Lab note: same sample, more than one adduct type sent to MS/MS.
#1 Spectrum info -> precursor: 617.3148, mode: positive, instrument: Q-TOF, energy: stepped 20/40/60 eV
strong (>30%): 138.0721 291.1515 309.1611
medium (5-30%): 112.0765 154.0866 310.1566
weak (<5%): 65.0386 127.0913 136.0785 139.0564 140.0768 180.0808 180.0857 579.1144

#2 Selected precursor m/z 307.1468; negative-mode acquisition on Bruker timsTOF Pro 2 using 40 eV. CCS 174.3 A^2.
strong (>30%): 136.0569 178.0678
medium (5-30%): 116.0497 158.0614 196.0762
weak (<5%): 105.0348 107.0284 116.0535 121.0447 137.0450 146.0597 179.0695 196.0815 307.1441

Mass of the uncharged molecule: 308.1538 from 617.3148 as [2M+H]+, 308.1541 from 307.1468 as [M-H]-.
formula	C16H21FN2O3
fragments	from the [2M+H]+ precursor, 309.1611 C16H22FN2O3+, 154.0866 C8H12NO2+, 112.0765 C6H10NO+
smiles	O=C(CC1CCCCC(=O)N1)NCc1ccc(CO)c(F)c1
